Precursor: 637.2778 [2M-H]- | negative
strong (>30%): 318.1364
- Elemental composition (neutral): C17H21NO5
- Parent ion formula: C34H41N2O10-
- Annotated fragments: 318.1364 C17H20NO5-
- Instrument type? Bruker timsTOF Pro 2
- CE: stepped 20/40/60 eV
- CCS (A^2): 244.4
